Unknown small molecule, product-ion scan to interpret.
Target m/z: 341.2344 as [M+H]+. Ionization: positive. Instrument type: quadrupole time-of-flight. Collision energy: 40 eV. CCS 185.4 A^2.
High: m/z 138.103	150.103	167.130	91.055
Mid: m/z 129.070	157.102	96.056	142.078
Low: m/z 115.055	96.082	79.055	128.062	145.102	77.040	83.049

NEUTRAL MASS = 340.2263
PRECURSOR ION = C20H29N4O+
FRAGMENTS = 167.130 C8H15N4+; 150.103 C8H12N3+; 138.103 C7H12N3+
DIAGNOSTIC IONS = 91.055 = benzyl/tropylium
FORMULA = C20H28N4O
RDBE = 9
GROUPS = alcohol, secondary amine, benzene ring
SMILES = OCC1(C(NCc2nnc3n2CCCCC3)c2ccccc2)CCC1
NAME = (1-{phenyl[({5H,6H,7H,8H,9H-[1,2,4]triazolo[4,3-a]azepin-3-yl}methyl)amino]methyl}cyclobutyl)methanol
